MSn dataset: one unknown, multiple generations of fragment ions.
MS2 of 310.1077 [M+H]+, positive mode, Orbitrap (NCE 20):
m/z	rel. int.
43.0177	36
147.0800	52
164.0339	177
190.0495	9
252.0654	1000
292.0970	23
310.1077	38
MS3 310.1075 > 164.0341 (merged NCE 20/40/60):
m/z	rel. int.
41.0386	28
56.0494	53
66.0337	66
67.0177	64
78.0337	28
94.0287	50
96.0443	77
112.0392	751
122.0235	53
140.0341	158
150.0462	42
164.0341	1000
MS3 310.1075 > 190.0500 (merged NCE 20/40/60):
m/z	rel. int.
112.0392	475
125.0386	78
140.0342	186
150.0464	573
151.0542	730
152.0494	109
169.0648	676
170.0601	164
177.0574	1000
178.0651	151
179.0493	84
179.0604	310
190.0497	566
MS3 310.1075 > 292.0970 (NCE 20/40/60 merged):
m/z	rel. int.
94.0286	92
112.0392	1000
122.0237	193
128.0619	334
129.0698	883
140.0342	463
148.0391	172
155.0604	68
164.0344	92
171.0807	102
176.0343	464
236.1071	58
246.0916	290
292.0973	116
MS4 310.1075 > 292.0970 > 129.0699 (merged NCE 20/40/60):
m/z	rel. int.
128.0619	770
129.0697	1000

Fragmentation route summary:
C18H16NO4+ -(C10H10O)-> C8H6NO3+
C18H16NO4+ -(C8H8O)-> C10H8NO3+
C18H16NO4+ -(H2O)-> C18H14NO3+ -(C8H5NO3)-> C10H9+
Best-fit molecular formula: C18H15NO4. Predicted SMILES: CC(=O)CC(c1ccccc1)c1c(O)c2ncccc2oc1=O.
